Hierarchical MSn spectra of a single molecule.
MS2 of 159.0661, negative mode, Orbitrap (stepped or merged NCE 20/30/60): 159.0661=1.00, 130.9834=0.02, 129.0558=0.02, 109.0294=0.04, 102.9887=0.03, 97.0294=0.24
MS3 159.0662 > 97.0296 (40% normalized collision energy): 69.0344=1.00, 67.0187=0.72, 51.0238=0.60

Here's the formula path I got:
C7H11O4- -(C2H6O2)-> C5H5O2-
Name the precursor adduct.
[M-H]-
Which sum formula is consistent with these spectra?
C7H12O4
Which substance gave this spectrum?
2-methoxy-2-(oxolan-3-yl)acetic acid
Please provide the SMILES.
COC(C(=O)O)C1CCOC1
